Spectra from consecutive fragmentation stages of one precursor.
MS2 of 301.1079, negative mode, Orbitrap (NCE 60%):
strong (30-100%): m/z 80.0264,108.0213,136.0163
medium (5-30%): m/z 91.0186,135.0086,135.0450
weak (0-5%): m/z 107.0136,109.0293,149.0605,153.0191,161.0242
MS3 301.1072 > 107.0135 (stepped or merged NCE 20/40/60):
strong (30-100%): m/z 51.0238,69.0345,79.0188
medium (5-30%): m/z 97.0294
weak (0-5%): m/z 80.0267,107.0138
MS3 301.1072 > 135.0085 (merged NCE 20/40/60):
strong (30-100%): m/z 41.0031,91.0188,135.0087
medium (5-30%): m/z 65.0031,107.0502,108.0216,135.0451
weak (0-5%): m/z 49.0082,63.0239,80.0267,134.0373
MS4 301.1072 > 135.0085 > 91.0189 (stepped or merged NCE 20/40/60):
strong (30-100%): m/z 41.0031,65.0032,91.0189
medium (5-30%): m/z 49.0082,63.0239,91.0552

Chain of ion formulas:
C17H17O5- -(C11H14O3)-> C6H3O2-
C17H17O5- -(C10H14O2)-> C7H3O3- -(CO2)-> C6H3O-
Ionization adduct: [M-H]-
Which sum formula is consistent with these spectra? C17H18O5
Structure, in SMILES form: COc1cc(OC)cc(C(C)C(=O)c2ccc(O)cc2O)c1
Library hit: 1-(2,4-dihydroxyphenyl)-2-(3,5-dimethoxyphenyl)propan-1-one
